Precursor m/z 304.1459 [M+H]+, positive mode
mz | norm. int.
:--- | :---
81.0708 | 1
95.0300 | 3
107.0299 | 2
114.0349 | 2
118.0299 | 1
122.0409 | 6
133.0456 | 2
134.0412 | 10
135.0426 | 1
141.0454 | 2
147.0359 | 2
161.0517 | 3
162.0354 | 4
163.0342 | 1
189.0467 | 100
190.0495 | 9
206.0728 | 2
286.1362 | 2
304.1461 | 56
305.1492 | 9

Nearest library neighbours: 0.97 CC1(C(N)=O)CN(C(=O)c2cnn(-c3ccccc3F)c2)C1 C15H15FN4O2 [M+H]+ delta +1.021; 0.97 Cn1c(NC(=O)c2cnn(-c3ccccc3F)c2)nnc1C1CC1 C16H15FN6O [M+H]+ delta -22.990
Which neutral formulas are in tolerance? C16H18FN3O2 (+1.1 ppm), C13H22ClF4N (+3.1 ppm), C11H19ClFN7 (+3.9 ppm), C9H15F2N9O (+6.1 ppm), C11H24F2NO4P (-8.2 ppm); 28 CHNOPSFCl formulas within 10 ppm
Q: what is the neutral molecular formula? C16H18FN3O2
Exercise: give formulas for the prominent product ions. 189.0467 C10H6FN2O+
Proposed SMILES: CC1(C)C(O)CCN1C(=O)c1cnn(-c2ccccc2F)c1
Give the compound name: 1-[1-(2-fluorophenyl)-1H-pyrazole-4-carbonyl]-2,2-dimethylpyrrolidin-3-ol
Instrument: Bruker timsTOF Pro 2
CE: 20/40/60 eV combined
CCS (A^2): 172.5
